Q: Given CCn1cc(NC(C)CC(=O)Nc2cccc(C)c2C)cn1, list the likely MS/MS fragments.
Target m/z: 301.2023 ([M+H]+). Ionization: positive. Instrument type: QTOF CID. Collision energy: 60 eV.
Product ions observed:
#1 138.103, 39 (C7H12N3+)
#2 122.097, 17 (C8H12N+)
#3 121.077, 4 (C7H9N2+)
#4 111.092, 6
#5 110.072, 100 (C5H8N3+)
#6 109.077, 9 (C6H9N2+)
#7 109.064, 18
#8 108.057, 5 (C5H6N3+)
#9 107.074, 39 (C7H9N+)
#10 106.066, 8 (C7H8N+)
#11 105.070, 9 (C8H9+)
#12 95.061, 7 (C5H7N2+)
#13 93.046, 7 (C5H5N2+)
#14 83.061, 48 (C4H7N2+)
#15 82.053, 11 (C4H6N2+)
#16 81.045, 21 (C4H5N2+)
#17 80.050, 5 (C5H6N+)
#18 79.055, 3
#19 77.038, 4 (C6H5+)
#20 69.045, 8 (C3H5N2+)
CCS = 178.3
